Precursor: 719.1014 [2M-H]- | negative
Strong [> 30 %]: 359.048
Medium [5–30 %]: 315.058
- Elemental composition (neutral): C14H17ClN2O5S
- MS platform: Bruker timsTOF Pro 2
- Which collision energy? 20 eV
- Collision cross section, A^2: 244.3
